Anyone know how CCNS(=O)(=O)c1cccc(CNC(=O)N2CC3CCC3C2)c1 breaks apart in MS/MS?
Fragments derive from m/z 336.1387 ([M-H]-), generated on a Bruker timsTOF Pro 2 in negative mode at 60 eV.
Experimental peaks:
x 63.9633 i 0.58 label O2S-
x 64.9699 i 0.35 label HO2S-
x 77.0391 i 0.08 label C6H5-
x 92.0505 i 0.06 label C6H6N-
x 107.0547 i 0.04
x 108.0123 i 1.00 label C2H6NO2S-
x 108.0196 i 0.30
x 116.0506 i 0.05 label C8H6N-
x 119.0621 i 0.08 label C7H7N2-
x 131.0390 i 0.14 label C8H5NO-
x 141.0014 i 0.10 label C6H5O2S-
x 146.0249 i 0.07
x 146.0282 i 0.11
x 150.0023 i 0.14 label C7H4NOS-
x 184.0424 i 0.15 label C8H10NO2S-
x 239.0498 i 0.07 label C10H11N2O3S-
Ion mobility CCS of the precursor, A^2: 182.7
